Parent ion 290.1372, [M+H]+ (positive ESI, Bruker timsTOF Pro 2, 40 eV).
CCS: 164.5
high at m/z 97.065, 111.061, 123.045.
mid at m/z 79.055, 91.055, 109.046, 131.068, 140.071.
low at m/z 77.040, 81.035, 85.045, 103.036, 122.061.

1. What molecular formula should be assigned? C14H18F3NO2
2. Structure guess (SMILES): c1(C(=O)NC2CCCC(C(F)(F)F)C2)cc(C)oc1C
